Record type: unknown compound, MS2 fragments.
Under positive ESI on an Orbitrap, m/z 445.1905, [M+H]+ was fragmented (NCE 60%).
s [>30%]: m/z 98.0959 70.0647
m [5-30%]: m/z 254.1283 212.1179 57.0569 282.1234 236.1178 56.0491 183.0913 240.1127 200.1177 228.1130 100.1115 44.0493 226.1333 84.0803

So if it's [M+H]+, the molecule itself is 445.1905 - 1.0073 = 444.1832 Da.
Within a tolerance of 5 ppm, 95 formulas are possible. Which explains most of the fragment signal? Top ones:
C22H28N4O4S +0.2 ppm, 100%
C20H22F2N8O2 -0.3 ppm, 100%
C22H25F5N2O2 -0.9 ppm, 100%
C12H26F2N10O4S +1.1 ppm, 100%
C25H24F4N2O +1.7 ppm, 100%
Fragment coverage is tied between C22H28N4O4S and C20H22F2N8O2; the assignment is C22H28N4O4S (+0.2 ppm, RDBE 11).
The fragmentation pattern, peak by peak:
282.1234 C16H16N3O2+, loss of C6H13NO2S
254.1283 C15H16N3O+, loss of C7H13NO3S
240.1127 C14H14N3O+, loss of C8H15NO3S
236.1178 C15H14N3+, loss of C7H15NO4S
212.1179 C13H14N3+, loss of C9H15NO4S
98.0959 C6H12N+, loss of C16H17N3O4S
70.0647 C4H8N+, loss of C18H21N3O4S
57.0569 C3H7N+, loss of C19H22N3O4S
56.0491 C3H6N+, loss of C19H23N3O4S
This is 3-[3-(AZEPANE-1-SULFONYL)-4-METHYLPHENYL]-2-ETHYL-4H,5H,6H,7H,8H-PYRAZOLO[1,5-A][1,3]DIAZEPINE-5,8-DIONE (C22H28N4O4S): CCc1nn2c(c1-c1ccc(C)c(S(=O)(=O)N3CCCCCC3)c1)NC(=O)CCC2=O
